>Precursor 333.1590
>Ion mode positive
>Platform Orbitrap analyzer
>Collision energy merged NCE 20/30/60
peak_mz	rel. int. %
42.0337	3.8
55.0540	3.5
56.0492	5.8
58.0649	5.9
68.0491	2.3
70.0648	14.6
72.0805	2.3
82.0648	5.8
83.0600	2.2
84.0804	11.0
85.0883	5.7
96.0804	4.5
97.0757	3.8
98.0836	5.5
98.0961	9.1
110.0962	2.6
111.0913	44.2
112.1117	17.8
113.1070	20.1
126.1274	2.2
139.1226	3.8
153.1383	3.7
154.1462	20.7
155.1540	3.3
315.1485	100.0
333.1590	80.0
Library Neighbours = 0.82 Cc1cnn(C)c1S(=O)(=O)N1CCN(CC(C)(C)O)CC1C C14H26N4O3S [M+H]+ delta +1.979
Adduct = [M+H]+
Neutral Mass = 332.1518
Candidate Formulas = C16H21ClN6 (+0.3 ppm), C13H24N4O4S (-0.3 ppm), C10H22F2N4O6 (+3.0 ppm), C13H22ClFN6O (-3.1 ppm), C15H25ClF4O (-3.9 ppm); 24 CHNOPSFCl formulas within 5 ppm
Formula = C13H24N4O4S
Precursor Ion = C13H25N4O4S+
Fragments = 315.1485 C13H23N4O3S+, 154.1462 C9H18N2+, 113.1070 C6H13N2+, 112.1117 C7H14N+, 111.0913 C6H11N2+
Smiles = C(N1CCN(S(=O)(=O)c2c(N)noc2C)CC1C)C(C)(C)O
